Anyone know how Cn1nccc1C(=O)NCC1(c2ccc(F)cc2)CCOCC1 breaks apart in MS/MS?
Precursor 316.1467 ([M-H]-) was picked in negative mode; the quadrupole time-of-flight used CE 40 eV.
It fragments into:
81.046 100 C4H5N2-
121.046 4 C8H6F-
139.055 3 C11H7-
141.072 7 C11H9-
147.063 5 C10H8F-
149.077 19 C10H10F-
157.064 4
159.061 16 C11H8F-
171.079 4
175.057 13 C11H8FO-
177.072 48 C11H10FO-
179.088 37 C11H12FO-
191.088 30 C12H12FO-
204.084 5 C12H11FNO-
234.094 16 C13H13FNO2-
316.147 6 C17H19FN3O2-
